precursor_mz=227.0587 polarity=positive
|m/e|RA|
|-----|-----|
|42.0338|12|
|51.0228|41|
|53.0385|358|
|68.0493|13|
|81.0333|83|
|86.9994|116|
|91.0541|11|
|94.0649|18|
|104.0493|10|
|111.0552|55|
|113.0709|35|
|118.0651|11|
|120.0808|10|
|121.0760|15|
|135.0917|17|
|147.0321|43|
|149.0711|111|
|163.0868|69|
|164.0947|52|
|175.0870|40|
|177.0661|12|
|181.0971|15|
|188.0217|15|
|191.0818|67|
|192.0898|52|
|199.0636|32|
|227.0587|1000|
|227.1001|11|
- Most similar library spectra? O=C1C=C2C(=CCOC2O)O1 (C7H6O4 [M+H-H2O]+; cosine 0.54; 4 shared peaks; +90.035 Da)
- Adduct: [M+H]+
- Formulas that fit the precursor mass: C10H11ClN2O2 (+2.3 ppm), C7H12ClFN2O3 (-2.8 ppm), C8H10N4O2S (-4.5 ppm); 7 CHNOPSFCl formulas within 5 ppm
- Top-ranked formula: C10H11ClN2O2
- Assign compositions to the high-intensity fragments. 199.0636 C9H12ClN2O+, 192.0898 C10H12N2O2+, 191.0818 C10H11N2O2+, 175.0870 C10H11N2O+, 164.0947 C9H12N2O+, 163.0868 C9H11N2O+, 149.0711 C8H9N2O+
- Superclass/class: Pyrazolopyrazoles
- Please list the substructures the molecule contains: pyrazole
- Putative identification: Monochlorobimane
- Can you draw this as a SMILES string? Cc1c(C)n2c(CCl)c(C)c(=O)n2c1=O
- MS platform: Orbitrap ID-X
- Which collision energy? stepped or merged NCE 20/45/60
